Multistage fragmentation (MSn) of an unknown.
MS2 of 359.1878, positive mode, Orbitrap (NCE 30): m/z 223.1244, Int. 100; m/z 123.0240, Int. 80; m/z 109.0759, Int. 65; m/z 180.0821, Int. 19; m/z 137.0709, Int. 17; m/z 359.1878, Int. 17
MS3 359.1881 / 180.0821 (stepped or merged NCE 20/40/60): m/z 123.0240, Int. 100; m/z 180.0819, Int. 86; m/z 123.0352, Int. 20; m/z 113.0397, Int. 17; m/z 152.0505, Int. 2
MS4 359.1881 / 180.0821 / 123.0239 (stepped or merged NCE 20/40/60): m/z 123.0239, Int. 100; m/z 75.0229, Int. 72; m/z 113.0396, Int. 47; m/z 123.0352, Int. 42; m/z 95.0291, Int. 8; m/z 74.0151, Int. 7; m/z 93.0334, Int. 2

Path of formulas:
C19H24FN4O2+, minus C9H13N3O gives C10H11FNO+, minus C3H7N gives C7H4FO+
ADDUCT: [M+H]+
FORMULA: C19H23FN4O2
SMILES: Cc1n[nH]c(C)c1CC(=O)N1CCCN(C(=O)c2ccc(F)cc2)CC1
